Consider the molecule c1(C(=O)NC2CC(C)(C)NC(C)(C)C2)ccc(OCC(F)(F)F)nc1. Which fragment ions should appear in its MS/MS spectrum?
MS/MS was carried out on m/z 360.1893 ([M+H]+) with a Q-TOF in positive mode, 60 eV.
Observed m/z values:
strong (>30%): 204.028
medium (5-30%): 81.071 93.021 136.038 176.032
weak (<5%): 79.054 95.013 95.086 101.020 107.037 123.117 128.031 149.021
